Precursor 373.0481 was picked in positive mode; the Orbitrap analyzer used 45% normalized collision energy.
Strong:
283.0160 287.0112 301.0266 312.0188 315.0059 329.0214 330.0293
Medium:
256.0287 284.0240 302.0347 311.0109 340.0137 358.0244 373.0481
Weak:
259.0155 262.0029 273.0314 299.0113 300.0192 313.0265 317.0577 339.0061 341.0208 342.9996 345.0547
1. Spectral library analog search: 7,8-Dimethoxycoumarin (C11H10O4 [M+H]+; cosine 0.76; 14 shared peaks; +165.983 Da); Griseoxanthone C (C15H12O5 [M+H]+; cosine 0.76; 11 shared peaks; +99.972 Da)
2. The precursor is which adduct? [M+H]+
3. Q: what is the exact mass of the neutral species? 372.0401
4. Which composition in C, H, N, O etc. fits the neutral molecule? C19H13ClO6
5. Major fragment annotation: 329.0214 C17H10ClO5+, 312.0188 C17H9ClO4+, 301.0266 C16H10ClO4+
6. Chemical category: 1-benzopyrans
7. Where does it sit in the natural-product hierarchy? Polyketides > Xanthones
8. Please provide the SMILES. COc1c(Cl)ccc2oc3cc4c(c(OC)c3c(=O)c12)C1C=COC1O4
9. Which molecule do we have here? Austocystin A
10. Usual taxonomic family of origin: Trichocomaceae
